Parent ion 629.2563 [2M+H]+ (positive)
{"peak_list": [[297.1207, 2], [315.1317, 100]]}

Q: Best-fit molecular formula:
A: C15H17F3N2O2
Q: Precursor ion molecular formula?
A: C30H35F6N4O4+
Q: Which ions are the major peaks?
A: 315.1317 C15H18F3N2O2+
Q: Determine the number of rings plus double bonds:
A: 7
Q: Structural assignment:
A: Cc1ccc(C(=O)NCC2CCCC(=O)N2)cc1C(F)(F)F
Q: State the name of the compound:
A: 4-methyl-N-{[(2R)-6-oxopiperidin-2-yl]methyl}-3-(trifluoromethyl)benzamide
Q: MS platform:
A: Bruker timsTOF Pro 2
Q: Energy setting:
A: 20 eV
Q: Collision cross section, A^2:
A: 228.8
